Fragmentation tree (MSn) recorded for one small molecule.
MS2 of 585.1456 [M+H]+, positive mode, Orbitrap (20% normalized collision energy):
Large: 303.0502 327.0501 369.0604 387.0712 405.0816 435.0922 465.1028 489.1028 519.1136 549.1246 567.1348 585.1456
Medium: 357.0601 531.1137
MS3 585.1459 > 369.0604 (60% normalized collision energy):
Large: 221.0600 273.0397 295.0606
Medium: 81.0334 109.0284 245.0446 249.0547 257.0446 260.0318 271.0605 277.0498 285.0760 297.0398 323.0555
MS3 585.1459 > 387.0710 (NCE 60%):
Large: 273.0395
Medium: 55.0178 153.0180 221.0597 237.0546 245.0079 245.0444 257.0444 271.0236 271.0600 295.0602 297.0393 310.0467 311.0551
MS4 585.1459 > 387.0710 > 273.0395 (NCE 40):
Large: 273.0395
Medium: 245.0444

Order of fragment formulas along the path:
C25H29O16+ -(C6H16O8)-> C19H13O8+
C25H29O16+ -(C6H14O7)-> C19H15O9+ -(C5H6O3)-> C14H9O6+
1. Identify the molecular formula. C25H28O16
2. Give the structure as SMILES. O=c1c2cc(OC3OC(CO)C(O)C(O)C3O)c(O)cc2oc2cc(O)c(C3OC(CO)C(O)C(O)C3O)c(O)c12
3. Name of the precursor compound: Neomangiferin
4. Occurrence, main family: Gentianaceae
